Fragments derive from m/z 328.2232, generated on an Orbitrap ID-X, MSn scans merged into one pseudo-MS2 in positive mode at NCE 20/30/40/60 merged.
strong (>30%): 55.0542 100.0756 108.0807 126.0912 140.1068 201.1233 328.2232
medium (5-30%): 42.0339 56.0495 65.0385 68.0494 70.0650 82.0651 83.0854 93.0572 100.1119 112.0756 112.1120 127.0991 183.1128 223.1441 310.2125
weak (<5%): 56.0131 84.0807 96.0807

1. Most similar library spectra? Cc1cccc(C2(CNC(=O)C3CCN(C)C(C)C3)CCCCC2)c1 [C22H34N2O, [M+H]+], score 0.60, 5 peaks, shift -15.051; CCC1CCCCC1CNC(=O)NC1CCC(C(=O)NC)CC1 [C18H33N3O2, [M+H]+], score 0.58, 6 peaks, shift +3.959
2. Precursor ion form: [M+H]+
3. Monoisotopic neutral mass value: 327.2158
4. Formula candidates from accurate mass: C16H29N3O4 (+0.4 ppm), C9H29N9O2S (-1.7 ppm), C17H25N7 (-3.7 ppm), C19H28F3N (-4.5 ppm); 9 CHNOPSFCl formulas within 5 ppm
5. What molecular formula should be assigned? C16H29N3O4
6. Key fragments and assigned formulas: 201.1233 C9H17N2O3+, 140.1068 C8H14NO+, 126.0912 C7H12NO+, 108.0807 C7H10N+, 55.0542 C4H7+
7. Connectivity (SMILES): C1COCCN1CC(C)(O)CNC(=O)C(=O)N1CCC(C)CC1
